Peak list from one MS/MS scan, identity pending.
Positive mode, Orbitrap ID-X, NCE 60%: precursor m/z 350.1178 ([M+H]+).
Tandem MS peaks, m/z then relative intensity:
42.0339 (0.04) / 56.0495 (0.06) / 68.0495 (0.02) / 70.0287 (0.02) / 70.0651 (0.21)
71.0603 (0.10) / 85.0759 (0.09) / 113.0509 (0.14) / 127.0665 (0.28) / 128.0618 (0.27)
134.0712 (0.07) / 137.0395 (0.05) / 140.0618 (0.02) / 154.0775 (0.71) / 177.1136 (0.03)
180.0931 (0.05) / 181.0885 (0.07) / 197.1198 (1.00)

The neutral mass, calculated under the [M+H]+ assumption, is 350.1178 - 1.0073 = 349.1105 Da.
A 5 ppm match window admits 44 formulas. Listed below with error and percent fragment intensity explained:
C16H17ClFN5O -0.1 ppm, 100%
C15H17FN5O2P +0.4 ppm, 100%
C11H14F3N7O3 -1.4 ppm, 100%
C14H13F2N7O2 +1.8 ppm, 100%
Product-ion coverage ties C16H17ClFN5O with C11H14F3N7O3; formula assigned as C16H17ClFN5O (-0.1 ppm, RDBE 10).
Interpretation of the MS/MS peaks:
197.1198 C9H14FN4+, loss of C7H4ClNO
181.0885 C8H10FN4+, loss of C8H8ClNO
154.0775 C7H9FN3+, loss of C9H9ClN2O
134.0712 C7H8N3+, loss of C9H10ClFN2O
128.0618 C5H7FN3+, loss of C11H11ClN2O
113.0509 C5H6FN2+, loss of C11H12ClN3O
85.0759 C4H9N2+, loss of C12H9ClFN3O
71.0603 C3H7N2+, loss of C13H11ClFN3O
70.0651 C4H8N+, loss of C12H10ClFN4O
The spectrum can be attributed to N-(2-Chlorophenyl)-4-(5-fluoro-6-methylpyrimidin-4-yl)piperazine-1-carboxamide, C16H17ClFN5O, Cc1ncnc(N2CCN(C(=O)Nc3ccccc3Cl)CC2)c1F.
